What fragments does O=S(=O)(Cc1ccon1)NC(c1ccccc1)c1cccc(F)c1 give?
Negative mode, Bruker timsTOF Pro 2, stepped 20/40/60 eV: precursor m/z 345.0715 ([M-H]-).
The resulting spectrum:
82.030:21[C4H4NO-] 145.992:39[C4H4NO3S-] 165.071:30[C13H9-] 183.062:98[C13H8F-] 185.078:999[C13H10F-] 264.050:68[C13H11FNO2S-] 281.110:55 345.071:684[C17H14FN2O3S-]
CCS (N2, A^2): 177.0
